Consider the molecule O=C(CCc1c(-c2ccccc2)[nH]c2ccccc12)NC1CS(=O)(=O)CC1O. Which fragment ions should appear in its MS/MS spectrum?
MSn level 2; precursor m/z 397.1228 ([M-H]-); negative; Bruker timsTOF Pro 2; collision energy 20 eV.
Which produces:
major, >30%: 78.986	317.130	397.123
moderate, 5-30%: 63.963	263.119
minor, <5%: 112.040	218.098
CCS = 188.1
